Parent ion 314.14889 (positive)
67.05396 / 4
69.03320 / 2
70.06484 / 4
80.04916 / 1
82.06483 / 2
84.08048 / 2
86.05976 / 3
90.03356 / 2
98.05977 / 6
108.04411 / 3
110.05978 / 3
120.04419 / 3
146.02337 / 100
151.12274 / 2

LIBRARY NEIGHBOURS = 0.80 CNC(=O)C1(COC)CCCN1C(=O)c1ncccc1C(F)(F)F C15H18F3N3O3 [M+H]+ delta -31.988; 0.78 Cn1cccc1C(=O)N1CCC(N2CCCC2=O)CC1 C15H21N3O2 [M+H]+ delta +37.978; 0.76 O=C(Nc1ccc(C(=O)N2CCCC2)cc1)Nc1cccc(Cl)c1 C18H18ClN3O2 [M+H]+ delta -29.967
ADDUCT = [M+H]+
FORMULA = C17H19N3O3
PRECURSOR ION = C17H20N3O3+
FRAGMENTS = 146.02337 C8H4NO2+, 98.05977 C5H8NO+, 86.05976 C4H8NO+, 70.06484 C4H8N+, 67.05396 C5H7+
DIAGNOSTIC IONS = 70.06484 = pyrrolinium (proline/pyrrolidine immonium)
SMILES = O=C(c1cc2ncccc2o1)N1CCCC(N2CCCC2=O)C1
INSTRUMENT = Orbitrap ID-X
COLLISION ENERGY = 60% (normalized)
